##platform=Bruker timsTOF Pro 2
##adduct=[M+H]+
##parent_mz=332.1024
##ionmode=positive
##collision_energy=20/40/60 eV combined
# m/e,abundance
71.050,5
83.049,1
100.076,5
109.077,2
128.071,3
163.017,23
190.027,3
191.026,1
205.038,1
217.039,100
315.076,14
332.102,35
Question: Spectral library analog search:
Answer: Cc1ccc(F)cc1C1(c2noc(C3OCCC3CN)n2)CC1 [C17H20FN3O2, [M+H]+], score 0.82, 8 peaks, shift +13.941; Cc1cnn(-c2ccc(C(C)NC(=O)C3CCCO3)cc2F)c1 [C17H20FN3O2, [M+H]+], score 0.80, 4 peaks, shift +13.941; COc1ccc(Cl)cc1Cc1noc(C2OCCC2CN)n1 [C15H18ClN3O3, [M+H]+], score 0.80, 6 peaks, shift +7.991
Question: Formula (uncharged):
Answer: C14H13F4N3O2
Question: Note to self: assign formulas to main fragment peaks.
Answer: 315.076 C14H11F4N2O2+, 217.039 C9H5F4N2+, 163.017 C7H3F4+, 100.076 C5H10NO+, 71.050 C4H7O+
Question: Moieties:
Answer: primary amine, benzene ring, trifluoromethyl, aryl fluoride
Question: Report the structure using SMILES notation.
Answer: NCC1CCOC1c1nc(-c2cc(F)ccc2C(F)(F)F)no1
